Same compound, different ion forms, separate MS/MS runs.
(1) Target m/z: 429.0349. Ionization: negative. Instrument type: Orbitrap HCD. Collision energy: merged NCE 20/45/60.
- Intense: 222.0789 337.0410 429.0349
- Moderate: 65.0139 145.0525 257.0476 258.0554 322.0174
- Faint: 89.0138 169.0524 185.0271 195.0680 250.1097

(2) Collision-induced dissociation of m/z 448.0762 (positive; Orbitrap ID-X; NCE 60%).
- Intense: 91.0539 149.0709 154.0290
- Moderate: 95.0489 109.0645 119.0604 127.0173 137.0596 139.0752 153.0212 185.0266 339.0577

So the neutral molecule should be 430.0422 from 429.0349 as [M-H]-, 430.0424 from 448.0762 as [M+NH4]+.
What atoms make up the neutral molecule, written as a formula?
C17H19ClN2O5S2
Note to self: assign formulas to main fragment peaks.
from the [M-H]- precursor, 337.0410 C15H14ClN2O3S-
Suggested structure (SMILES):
COc1ccc(S(=O)(=O)Nc2ccc(Cl)c(N3CCCS3(=O)=O)c2)cc1C
